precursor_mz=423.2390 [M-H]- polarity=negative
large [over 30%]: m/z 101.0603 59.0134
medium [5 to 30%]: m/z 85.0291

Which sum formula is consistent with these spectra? C23H36O7
For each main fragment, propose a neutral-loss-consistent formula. 101.0603 C5H9O2-, 85.0291 C4H5O2-, 59.0134 C2H3O2-
Which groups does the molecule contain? carboxylic acid, ester, alcohol
Proposed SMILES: C1(O)C=C2C=CC(C)C(CCC(O)CC(O)CC(=O)O)C2C(OC(=O)C(C)CC)C1
What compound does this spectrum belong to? pravastatin
Source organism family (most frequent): Trichocomaceae
MS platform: Orbitrap ID-X
Collision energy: 60% (normalized)
